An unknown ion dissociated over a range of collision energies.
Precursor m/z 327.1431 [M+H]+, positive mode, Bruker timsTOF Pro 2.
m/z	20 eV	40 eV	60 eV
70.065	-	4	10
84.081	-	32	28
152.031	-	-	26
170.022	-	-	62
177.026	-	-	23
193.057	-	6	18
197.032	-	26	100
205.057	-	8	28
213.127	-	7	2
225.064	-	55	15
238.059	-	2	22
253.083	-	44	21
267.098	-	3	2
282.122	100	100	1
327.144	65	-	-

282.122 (C14H15F3N3+) rules the low-energy spectrum, and 197.032 (C9H4F3N2+) rules the high-energy one.
Question: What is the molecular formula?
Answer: C15H17F3N4O
Question: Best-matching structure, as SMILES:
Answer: CC(C(N)=O)N1CCN(c2ccc(C(F)(F)F)c(C#N)c2)CC1
